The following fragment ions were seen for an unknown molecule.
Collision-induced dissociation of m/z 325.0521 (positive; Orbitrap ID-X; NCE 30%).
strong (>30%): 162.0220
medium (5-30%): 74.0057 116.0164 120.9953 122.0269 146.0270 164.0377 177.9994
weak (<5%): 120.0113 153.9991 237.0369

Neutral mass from [M+H]+: 325.0521 - 1.0073 = 324.0448 Da.
5 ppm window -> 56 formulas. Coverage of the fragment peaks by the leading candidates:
C10H16N2O6S2 -0.5 ppm, 100%
C11H9FN6O3S +2.3 ppm, 100%
C9H14FN4O4PS -2.8 ppm, 100%
Fragment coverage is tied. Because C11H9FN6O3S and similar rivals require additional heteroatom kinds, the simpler C10H16N2O6S2 is chosen (-0.5 ppm; RDBE 4).
Interpretation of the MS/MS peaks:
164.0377 C5H10NO3S+, loss of C5H7NO3S
162.0220 C5H8NO3S+, loss of C5H9NO3S
146.0270 C5H8NO2S+, loss of C5H9NO4S
122.0269 C3H8NO2S+, loss of C7H9NO4S
116.0164 C4H6NOS+, loss of C6H11NO5S
Verdict: N,N'-Diacetyl-L-cystine, formula C10H16N2O6S2, SMILES CC(=O)NC(CSSCC(NC(C)=O)C(=O)O)C(=O)O.
Molecule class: Carboxylic acids and derivatives / Amino acids, peptides, and analogues
